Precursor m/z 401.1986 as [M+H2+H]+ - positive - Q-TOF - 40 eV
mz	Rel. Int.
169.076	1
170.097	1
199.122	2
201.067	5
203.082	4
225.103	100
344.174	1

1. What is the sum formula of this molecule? C24H22N4O2
2. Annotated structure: Cc1ccccc1-n1nc(C(=O)Nc2cccc3c(=O)n(C)ccc23)c2c1CCC2
